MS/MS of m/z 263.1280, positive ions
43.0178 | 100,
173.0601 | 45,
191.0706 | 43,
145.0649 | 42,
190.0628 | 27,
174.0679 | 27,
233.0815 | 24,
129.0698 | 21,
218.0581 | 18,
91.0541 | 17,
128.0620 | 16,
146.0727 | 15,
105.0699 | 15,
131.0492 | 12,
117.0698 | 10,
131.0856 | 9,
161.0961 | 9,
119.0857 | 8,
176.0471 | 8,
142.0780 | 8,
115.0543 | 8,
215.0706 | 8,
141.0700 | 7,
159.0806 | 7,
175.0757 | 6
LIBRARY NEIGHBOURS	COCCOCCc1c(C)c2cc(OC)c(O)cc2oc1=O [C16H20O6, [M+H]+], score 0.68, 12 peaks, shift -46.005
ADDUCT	[M+H]+
NEUTRAL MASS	262.1205
CANDIDATE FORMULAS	C15H18O4 (+0.8 ppm), C13H20F2OS (+1.6 ppm), C8H18N6O2S (-1.8 ppm), C12H19FO5 (-3.5 ppm), C16H14N4 (-4.3 ppm); 8 CHNOPSFCl formulas within 5 ppm
FORMULA	C15H18O4
FRAGMENTS	191.0706 C11H11O3+; 190.0628 C11H10O3+; 173.0601 C11H9O2+; 145.0649 C10H9O+; 43.0178 C2H3O+
DIAGNOSTIC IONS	91.0541 = benzyl/tropylium
SMILES	O1c2c(OC)cc(C(C)=O)c(OC)c2C=CC1(C)C
INSTRUMENT	Orbitrap ID-X
COLLISION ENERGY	NCE 60
